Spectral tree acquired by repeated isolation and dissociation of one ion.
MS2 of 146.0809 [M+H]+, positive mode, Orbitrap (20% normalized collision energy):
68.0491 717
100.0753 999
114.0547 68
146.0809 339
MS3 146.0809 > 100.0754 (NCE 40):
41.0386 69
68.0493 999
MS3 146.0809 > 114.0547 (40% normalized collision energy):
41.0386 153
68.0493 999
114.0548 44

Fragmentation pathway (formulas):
C6H12NO3+ -(CH2O2)-> C5H10NO+
C6H12NO3+ -(CH4O)-> C5H8NO2+
Formula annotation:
C6H11NO3
Connectivity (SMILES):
COC1CNC(C(=O)O)C1
Identify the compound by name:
(2s,4r)-4-methoxyproline
